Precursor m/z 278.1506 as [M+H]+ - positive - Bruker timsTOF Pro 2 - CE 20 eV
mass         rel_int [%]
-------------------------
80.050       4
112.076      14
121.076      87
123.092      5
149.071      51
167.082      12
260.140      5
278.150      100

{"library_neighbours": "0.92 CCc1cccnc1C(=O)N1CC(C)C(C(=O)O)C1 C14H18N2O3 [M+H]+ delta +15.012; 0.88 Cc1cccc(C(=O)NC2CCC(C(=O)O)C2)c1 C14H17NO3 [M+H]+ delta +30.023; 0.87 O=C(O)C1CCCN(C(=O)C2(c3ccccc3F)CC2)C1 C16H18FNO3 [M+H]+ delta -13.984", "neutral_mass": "277.1426", "formula": "C14H19N3O3", "smiles": "Cc1nc(C)c(C(=O)N2CC(C)C(C(=O)O)C2)nc1C"}
